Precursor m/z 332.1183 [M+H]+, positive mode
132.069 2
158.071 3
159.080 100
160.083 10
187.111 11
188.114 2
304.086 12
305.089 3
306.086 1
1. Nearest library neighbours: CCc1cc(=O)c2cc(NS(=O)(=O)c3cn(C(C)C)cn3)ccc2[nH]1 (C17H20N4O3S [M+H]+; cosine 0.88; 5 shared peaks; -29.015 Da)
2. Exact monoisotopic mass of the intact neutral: 331.1103
3. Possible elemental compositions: C9H16F3N5O5 (+2.0 ppm), C15H17N5O2S (+2.2 ppm), C22H18ClN (-5.3 ppm), C11H21Cl2F2N5 (-9.6 ppm); 60 CHNOPSFCl formulas within 10 ppm
4. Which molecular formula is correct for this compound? C15H17N5O2S
5. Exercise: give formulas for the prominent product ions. 304.086 C13H14N5O2S+
6. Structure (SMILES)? Cn1cc(S(=O)(=O)Nc2ccc3[nH]c(C4CCC4)nc3c2)cn1
7. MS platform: Bruker timsTOF Pro 2
8. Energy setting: 40 eV
9. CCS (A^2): 185.9
